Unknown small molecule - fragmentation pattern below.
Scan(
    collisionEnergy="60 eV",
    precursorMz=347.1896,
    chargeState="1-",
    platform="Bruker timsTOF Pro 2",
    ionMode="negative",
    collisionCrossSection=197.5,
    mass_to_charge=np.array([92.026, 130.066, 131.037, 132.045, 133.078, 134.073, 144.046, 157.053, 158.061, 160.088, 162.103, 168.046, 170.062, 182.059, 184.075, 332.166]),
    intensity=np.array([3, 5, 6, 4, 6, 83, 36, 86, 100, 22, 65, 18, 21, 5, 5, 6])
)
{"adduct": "[M-H]-", "neutral_mass": "348.1950", "precursor_ion": "C21H23N4O-", "neutral_losses": "CH3 (a methyl radical) to 332.166", "formula": "C21H24N4O", "rdbe": "12", "smiles": "COc1ccc2[nH]cc(C3CCN(c4ccnc(C5CC5)n4)CC3)c2c1"}
